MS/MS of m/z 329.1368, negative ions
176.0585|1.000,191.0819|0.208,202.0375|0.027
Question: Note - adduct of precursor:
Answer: [M-H]-
Question: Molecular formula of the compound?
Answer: C15H18N6O3
Question: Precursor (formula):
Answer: C15H17N6O3-
Question: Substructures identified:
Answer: lactam, methoxy, urea, benzene ring
Question: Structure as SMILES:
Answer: COc1cc2c(cc1NC(=O)NCc1cnn(C)n1)NC(=O)CC2
Question: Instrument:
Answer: Orbitrap ID-X
Question: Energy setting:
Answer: 30% (normalized)
